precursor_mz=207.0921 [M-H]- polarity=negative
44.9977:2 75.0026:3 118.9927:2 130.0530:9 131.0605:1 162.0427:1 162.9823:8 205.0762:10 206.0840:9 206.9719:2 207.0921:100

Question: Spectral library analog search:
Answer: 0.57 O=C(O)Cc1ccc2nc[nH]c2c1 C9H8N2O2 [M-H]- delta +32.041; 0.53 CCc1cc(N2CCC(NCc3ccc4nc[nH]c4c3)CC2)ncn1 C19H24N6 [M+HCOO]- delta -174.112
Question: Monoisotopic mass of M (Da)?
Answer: 208.1000
Question: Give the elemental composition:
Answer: C14H12N2
Question: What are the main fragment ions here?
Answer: 130.0530 C8H6N2-
Question: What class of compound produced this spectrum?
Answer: Organoheterocyclic compounds > Benzimidazoles
Question: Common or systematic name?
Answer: Bendazol
Question: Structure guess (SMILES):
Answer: c1ccc(Cc2nc3ccccc3[nH]2)cc1
Question: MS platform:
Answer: Orbitrap ID-X
Question: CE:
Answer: stepped or merged NCE 20/60
